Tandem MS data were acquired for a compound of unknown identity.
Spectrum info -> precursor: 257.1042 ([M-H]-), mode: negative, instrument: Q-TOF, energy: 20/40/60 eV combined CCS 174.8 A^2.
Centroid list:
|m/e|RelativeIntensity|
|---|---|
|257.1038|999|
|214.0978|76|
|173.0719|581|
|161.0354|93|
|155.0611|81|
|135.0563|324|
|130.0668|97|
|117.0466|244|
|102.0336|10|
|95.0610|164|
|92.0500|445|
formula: C13H14N4O2
smiles: Cc1[nH]nc(C(=O)Nc2ccc(C(N)=O)cc2)c1C
name: N-(4-carbamoylphenyl)-4,5-dimethyl-1H-pyrazole-3-carboxamide
